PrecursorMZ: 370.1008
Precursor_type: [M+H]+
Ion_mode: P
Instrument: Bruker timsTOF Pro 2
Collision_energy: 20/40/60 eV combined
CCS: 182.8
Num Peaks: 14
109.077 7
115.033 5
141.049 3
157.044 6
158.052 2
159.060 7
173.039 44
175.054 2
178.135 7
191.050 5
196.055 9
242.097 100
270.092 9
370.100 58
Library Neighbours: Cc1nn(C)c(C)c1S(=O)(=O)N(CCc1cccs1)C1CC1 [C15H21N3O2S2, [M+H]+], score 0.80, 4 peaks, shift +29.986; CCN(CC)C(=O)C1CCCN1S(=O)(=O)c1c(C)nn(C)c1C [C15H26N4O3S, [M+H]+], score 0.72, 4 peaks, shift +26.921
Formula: C14H19N5O3S2
Fragments: 270.092 C11H16N3O3S+; 242.097 C10H16N3O2S+; 196.055 C8H10N3OS+; 157.044 C6H9N2OS+; 109.077 C6H9N2+
Groups: amide; sulfonamide; pyrrolidine; imidazole; thiazole
Smiles: CCn1cc(S(=O)(=O)N2CCCC2C(=O)Nc2nccs2)nc1C
